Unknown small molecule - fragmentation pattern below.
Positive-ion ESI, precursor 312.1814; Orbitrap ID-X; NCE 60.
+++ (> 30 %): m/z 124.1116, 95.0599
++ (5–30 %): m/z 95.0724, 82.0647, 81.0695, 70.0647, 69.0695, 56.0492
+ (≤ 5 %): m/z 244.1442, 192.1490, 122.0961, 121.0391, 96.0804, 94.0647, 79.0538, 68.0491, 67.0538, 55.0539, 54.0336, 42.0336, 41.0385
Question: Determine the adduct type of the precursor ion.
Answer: [M+H]+
Question: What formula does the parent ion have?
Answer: C17H22N5O+
Question: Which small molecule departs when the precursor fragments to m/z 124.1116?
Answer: C9H8N4O
Question: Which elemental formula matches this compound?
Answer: C17H21N5O
Question: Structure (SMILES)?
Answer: N#Cc1ccnc(OCC2CCN(CCn3cccn3)CC2)c1
